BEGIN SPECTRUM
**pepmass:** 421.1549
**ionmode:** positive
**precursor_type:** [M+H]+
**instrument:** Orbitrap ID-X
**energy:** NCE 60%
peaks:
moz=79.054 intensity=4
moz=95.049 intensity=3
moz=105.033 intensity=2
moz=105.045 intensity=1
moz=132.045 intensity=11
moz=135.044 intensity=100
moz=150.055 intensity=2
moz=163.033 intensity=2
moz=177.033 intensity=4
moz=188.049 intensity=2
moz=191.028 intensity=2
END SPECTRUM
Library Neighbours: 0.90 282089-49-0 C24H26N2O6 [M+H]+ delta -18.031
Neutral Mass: 420.1467
Formula: C19H24N4O5S
Diagnostic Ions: 135.044 = methylenedioxybenzyl or methoxybenzoyl
Groups: amide, sulfonamide, benzene ring, piperidine, imidazole
Smiles: CCn1cnc(S(=O)(=O)N2CCC(C(=O)NCc3ccc4c(c3)OCO4)CC2)c1
Name: N-[(2H-1,3-BENZODIOXOL-5-YL)METHYL]-1-[(1-ETHYL-1H-IMIDAZOL-4-YL)SULFONYL]PIPERIDINE-4-CARBOXAMIDE
